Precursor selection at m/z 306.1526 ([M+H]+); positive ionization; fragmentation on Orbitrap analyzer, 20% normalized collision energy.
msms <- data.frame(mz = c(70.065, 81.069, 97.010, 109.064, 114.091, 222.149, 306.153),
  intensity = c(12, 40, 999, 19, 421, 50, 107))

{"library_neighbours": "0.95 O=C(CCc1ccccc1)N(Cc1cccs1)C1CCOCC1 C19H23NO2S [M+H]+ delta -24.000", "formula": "C17H23NO2S", "smiles": "O=C(C1CC=CCC1)N(Cc1cccs1)C1CCOCC1"}
